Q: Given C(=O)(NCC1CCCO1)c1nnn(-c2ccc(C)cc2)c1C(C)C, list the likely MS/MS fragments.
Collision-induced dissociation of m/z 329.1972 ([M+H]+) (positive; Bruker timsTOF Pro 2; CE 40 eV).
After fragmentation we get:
HIGH (> 30 %)	160.1125,172.1125,200.1076,118.0653,157.0890
MID (5–30 %)	132.0808,158.0602,185.0841,91.0544,85.0648,131.0732,156.0812,144.0811
